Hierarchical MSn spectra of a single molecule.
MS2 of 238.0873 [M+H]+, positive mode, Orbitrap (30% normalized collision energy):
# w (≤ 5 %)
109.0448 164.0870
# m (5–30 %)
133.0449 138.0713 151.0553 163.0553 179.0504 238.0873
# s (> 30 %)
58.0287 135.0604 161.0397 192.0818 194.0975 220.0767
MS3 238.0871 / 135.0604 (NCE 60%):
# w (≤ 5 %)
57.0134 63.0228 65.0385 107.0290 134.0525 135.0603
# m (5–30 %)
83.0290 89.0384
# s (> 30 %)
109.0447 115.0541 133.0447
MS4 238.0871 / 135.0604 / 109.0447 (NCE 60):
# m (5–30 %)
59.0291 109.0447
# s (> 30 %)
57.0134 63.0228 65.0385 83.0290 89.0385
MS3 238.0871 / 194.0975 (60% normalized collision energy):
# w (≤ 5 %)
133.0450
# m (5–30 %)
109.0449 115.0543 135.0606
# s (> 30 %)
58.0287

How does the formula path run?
C12H13FNO3+, minus C3H5NO3 gives C9H8F+, minus C2H2 gives C7H6F+
C12H13FNO3+, minus CO2 gives C11H13FNO+
Question: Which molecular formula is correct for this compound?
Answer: C12H12FNO3
Question: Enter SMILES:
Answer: CN1C(=O)CC(C(=O)O)C1c1ccc(F)cc1
